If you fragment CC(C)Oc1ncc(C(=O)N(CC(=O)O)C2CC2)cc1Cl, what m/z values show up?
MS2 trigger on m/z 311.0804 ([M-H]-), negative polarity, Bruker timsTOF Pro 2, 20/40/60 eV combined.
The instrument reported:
126.9836 (17) C5H2ClNO-
127.9912 (14) C5H3ClNO-
147.0203 (32)
171.0560 (31) C10H7N2O-
188.0589 (85) C10H8N2O2-
189.0663 (17) C10H9N2O2-
194.9961 (29) C8H4ClN2O2-
207.0327 (65) C10H8ClN2O-
224.0359 (14)
225.0432 (21) C10H10ClN2O2-
267.0905 (100) C13H16ClN2O2-
311.0805 (88) C14H16ClN2O4-
CCS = 183.2
